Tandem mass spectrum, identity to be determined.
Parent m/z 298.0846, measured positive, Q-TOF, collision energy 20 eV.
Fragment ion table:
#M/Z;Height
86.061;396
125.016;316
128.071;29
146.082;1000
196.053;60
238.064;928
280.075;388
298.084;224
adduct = [M+H]+
neutral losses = H2O (water) to 280.075, C2H4O2 (acetic acid) to 238.064
formula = C14H16ClNO4
smiles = N1(C(=O)Cc2ccc(Cl)cc2)CCOCC1CC(=O)O
